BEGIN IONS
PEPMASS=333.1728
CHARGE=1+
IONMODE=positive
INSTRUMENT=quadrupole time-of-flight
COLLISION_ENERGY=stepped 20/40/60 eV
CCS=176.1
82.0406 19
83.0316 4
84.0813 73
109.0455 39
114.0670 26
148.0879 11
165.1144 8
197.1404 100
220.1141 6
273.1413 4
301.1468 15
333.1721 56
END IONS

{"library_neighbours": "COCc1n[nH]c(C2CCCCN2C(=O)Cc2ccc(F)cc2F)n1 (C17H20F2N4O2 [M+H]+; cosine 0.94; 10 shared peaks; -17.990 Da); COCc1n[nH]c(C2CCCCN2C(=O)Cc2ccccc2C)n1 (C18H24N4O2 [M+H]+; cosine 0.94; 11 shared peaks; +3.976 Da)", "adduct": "[M+H]+", "neutral_mass": "332.1649", "formula": "C17H21FN4O2", "fragments": "114.0670 C4H8N3O+, 109.0455 C7H6F+, 84.0813 C5H10N+", "smiles": "COCc1n[nH]c(C2CCCCN2C(=O)Cc2ccccc2F)n1"}
